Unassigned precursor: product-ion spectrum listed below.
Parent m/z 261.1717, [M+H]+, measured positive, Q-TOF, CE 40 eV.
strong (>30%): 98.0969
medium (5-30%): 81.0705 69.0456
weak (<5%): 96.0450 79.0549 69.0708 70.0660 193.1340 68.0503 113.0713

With [M+H]+ as the ion type, we get M = 261.1717 - 1.0073 = 260.1644.
Formula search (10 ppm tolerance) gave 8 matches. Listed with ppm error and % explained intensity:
C11H21FN4O2 -1.7 ppm, 99%
C14H20N4O +2.7 ppm, 100%
C7H17FN10 +8.7 ppm, 100%
No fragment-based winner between C14H20N4O and C7H17FN10; C14H20N4O is assigned (+2.7 ppm, RDBE 7).
My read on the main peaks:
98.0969 C6H12N+, loss of C8H9N3O
96.0450 C5H6NO+, loss of C9H15N3
81.0705 C6H9+, loss of C8H12N4O
69.0456 C3H5N2+, loss of C11H16N2O
Cleavage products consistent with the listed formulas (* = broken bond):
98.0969 *C1CN(*)CCC1C
96.0450 *C(=O)CCCC#N
69.0456 *n1ccnc1
ID: N#CCCCC(=O)N1CCC(C)C(n2ccnc2)C1  FORMULA: C14H20N4O
Similar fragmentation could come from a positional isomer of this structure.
